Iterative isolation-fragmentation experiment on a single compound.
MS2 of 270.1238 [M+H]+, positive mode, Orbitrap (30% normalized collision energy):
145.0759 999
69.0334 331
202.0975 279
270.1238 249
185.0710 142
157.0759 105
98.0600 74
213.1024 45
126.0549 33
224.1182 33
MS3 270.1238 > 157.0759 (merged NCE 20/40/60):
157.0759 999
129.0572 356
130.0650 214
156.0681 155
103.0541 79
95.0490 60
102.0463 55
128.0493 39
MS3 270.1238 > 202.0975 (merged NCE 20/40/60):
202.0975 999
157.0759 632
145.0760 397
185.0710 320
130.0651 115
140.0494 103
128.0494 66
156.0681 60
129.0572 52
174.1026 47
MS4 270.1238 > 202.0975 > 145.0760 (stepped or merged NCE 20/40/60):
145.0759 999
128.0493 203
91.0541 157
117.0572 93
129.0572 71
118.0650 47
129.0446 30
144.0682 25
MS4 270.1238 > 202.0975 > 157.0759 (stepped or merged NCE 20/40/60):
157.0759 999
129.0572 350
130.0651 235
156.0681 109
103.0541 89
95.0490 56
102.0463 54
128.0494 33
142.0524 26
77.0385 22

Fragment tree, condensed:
C15H16N3O2+ -(C5H7NO2)-> C10H9N2+
C15H16N3O2+ -(C4H4O)-> C11H12N3O+ -(C2H3NO)-> C9H9N2+
C15H16N3O2+ -(C4H4O)-> C11H12N3O+ -(CH3NO)-> C10H9N2+
1. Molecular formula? C15H15N3O2
2. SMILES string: C(=O)(NCC(=O)Nc1cccc2ncccc12)C1CC1
